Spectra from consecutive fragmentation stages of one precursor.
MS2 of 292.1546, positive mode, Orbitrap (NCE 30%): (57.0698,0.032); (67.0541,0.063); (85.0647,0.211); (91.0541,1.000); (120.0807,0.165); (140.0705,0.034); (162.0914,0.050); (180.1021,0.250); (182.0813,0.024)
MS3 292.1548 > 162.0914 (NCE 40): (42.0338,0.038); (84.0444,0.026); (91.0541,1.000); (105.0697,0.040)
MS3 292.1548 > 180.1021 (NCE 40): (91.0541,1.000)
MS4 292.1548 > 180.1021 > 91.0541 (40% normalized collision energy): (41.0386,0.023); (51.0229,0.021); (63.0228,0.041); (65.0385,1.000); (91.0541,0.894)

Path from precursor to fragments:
C16H22NO4+ -(C6H10O3)-> C10H12NO+
C16H22NO4+ -(C6H8O2)-> C10H14NO2+ -(C3H7NO2)-> C7H7+
1. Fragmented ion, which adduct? [M+H]+
2. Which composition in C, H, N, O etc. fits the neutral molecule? C16H21NO4
3. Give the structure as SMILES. O=C(O)CCN(Cc1ccccc1)C(=O)C1CCOCC1
